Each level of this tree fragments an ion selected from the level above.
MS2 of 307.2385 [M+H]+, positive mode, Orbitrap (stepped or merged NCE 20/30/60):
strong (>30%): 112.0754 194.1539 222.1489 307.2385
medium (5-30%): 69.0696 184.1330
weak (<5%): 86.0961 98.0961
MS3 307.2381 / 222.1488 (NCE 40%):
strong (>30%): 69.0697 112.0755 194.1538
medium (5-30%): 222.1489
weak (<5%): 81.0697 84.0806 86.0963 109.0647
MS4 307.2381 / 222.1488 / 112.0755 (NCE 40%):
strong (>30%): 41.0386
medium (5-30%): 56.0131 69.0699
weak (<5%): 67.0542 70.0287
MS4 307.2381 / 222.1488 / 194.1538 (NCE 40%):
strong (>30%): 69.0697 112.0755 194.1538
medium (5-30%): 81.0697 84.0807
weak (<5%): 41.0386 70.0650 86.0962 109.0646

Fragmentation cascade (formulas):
C18H31N2O2+, minus C5H11N gives C13H20NO2+, minus C7H10O gives C6H10NO+
C18H31N2O2+, minus C5H11N gives C13H20NO2+, minus CO gives C12H20NO+
1. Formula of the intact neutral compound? C18H30N2O2
2. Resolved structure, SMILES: O=C(C1CCC(C(=O)N2CCCCC2)CC1)N1CCCCC1
3. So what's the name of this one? 1-{[4-(1-piperidinylcarbonyl)cyclohexyl]carbonyl}piperidine
